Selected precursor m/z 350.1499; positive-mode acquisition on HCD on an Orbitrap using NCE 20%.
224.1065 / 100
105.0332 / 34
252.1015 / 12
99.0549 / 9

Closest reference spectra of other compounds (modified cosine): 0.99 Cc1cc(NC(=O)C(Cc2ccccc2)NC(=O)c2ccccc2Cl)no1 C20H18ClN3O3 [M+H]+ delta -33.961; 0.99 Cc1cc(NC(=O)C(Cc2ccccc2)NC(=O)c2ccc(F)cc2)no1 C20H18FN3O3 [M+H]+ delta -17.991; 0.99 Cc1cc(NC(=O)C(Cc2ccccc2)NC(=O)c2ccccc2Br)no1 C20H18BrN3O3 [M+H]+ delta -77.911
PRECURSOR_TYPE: [M+H]+
Mass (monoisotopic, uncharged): 349.1426
What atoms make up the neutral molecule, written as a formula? C20H19N3O3
Which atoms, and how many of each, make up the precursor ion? C20H20N3O3+
Peak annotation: 252.1015 C16H14NO2+; 224.1065 C15H14NO+; 105.0332 C7H5O+; 99.0549 C4H7N2O+
Structure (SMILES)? Cc1cc(NC(=O)C(Cc2ccccc2)NC(=O)c2ccccc2)no1
